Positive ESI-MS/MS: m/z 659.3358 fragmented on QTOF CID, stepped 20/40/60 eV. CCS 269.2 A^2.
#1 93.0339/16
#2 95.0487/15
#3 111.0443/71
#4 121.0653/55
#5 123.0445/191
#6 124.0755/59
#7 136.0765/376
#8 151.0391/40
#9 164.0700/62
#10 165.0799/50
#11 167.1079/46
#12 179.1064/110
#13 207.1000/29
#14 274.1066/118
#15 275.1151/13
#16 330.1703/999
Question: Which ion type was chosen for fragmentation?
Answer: [2M+H]+
Question: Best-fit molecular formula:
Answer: C19H23NO4
Question: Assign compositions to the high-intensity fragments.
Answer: 330.1703 C19H24NO4+, 274.1066 C15H16NO4+, 179.1064 C11H15O2+, 164.0700 C9H10NO2+, 136.0765 C8H10NO+, 124.0755 C7H10NO+, 123.0445 C7H7O2+, 111.0443 C6H7O2+
Question: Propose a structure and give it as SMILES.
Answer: N(C(=O)COc1cccc(OCC(C)C)c1)c1ccc(OC)cc1
